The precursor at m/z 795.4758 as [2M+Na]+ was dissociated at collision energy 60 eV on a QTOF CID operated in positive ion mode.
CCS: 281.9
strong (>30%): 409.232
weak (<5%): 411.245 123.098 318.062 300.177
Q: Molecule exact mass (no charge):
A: 386.2430
Q: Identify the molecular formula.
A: C20H30N6O2
Q: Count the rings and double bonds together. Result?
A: 9
Q: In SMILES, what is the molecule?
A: CCc1nocc1CN(C)C(=O)c1nc(C)c(C)c(N2CCC(N(C)C)C2)n1
